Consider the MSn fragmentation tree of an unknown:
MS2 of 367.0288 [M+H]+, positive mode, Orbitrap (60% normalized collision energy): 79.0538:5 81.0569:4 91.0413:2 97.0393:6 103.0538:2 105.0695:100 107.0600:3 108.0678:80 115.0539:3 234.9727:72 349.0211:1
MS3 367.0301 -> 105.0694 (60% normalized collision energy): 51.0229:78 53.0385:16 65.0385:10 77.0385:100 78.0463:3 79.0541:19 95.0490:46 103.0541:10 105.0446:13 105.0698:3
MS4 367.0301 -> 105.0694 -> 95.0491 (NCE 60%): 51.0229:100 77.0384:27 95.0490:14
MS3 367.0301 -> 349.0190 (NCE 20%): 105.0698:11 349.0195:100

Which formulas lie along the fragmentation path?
C15H16IN2O+ -(C7H7IN2O)-> C8H9+
C15H16IN2O+ -(H2O)-> C15H14IN2+
Formula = C15H15IN2O
Smiles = Cc1ccccc1CC(=O)Nc1ccc(I)c(C)n1
